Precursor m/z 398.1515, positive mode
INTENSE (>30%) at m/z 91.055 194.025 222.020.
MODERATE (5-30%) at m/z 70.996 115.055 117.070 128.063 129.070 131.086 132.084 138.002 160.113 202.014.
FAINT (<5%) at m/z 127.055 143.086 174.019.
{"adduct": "[M+H]+", "formula": "C19H22F3N3OS", "groups": "amide; secondary amine; benzene ring; piperidine; thiazole; trifluoromethyl", "smiles": "c1ccccc1C1CCNCC1NC(=O)Cc1csc(CCC(F)(F)F)n1", "instrument": "Bruker timsTOF Pro 2", "collision_energy": "60 eV", "ccs": "183.2"}
